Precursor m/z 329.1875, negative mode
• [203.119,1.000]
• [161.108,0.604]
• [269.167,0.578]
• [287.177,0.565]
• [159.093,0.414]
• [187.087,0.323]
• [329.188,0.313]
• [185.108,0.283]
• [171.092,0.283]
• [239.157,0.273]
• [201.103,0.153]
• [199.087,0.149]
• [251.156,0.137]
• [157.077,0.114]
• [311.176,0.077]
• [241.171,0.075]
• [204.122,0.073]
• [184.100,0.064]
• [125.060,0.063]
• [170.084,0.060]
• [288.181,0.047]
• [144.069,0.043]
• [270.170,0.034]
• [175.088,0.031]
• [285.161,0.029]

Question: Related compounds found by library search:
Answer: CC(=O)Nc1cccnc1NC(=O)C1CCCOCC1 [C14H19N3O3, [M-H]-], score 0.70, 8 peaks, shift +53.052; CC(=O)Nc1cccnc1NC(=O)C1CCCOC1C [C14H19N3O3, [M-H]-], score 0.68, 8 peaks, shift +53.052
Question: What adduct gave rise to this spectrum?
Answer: [M-H]-
Question: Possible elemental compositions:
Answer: C10H28FN6O3P (+1.0 ppm), C19H26N2O3 (+1.3 ppm), C16H30ClF3O (+3.2 ppm), C15H30F3O2P (+3.7 ppm), C12H23FN8O2 (+6.0 ppm); 25 CHNOPSFCl formulas within 10 ppm
Question: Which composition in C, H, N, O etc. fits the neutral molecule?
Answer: C19H26N2O3
Question: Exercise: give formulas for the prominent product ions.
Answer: 269.167 C17H21N2O-; 203.119 C12H15N2O-; 161.108 C10H13N2-
Question: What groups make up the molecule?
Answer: amide, benzene ring
Question: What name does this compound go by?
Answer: N-{8-methyl-1-[(2S,4S)-4-methyloxane-2-carbonyl]-1,2,3,4-tetrahydroquinolin-5-yl}acetamide
Question: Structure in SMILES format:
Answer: CC(=O)Nc1ccc(C)c2c1CCCN2C(=O)C1CC(C)CCO1
Question: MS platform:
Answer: Bruker timsTOF Pro 2
Question: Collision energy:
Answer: 40 eV
Question: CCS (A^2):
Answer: 182.2
